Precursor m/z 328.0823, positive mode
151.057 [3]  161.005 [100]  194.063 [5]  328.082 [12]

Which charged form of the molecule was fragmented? [M+H]+. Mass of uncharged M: 327.0752. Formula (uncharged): C18H17NOS2. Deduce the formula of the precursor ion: C18H18NOS2+. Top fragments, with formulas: 194.063 C10H12NOS+, 161.005 C9H5OS+. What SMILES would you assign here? O=C(c1cc2ccccc2s1)N1CCC(c2ccsc2)CC1. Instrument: Orbitrap ID-X. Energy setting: NCE 30%.
